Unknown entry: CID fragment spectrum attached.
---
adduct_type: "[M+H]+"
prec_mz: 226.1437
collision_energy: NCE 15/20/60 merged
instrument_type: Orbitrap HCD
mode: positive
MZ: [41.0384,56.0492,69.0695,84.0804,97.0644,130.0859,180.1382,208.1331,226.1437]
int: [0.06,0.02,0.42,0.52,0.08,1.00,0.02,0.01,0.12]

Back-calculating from [M+H]+, 226.1437 - 1.0073 yields a neutral mass of 225.1364 Da.
At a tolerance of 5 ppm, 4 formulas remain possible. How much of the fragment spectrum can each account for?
C12H19NO3 -0.3 ppm, 100%
C10H21F2NS +0.7 ppm, 48%
C6H20N5O2P +4.3 ppm, 96%
The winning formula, C12H19NO3, shows a -0.3 ppm deviation and RDBE 4.
The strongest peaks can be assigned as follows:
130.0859 C6H12NO2+, loss of C6H8O
97.0644 C6H9O+, loss of C6H11NO2
84.0804 C5H10N+, loss of C7H10O3; tetrahydropyridinium (piperidine type)
69.0695 C5H9+, loss of C7H11NO3
41.0384 C3H5+, loss of C9H15NO3
The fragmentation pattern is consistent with O=C(O)C1CCCCN1C(=O)C1CCCC1, formula C12H19NO3.
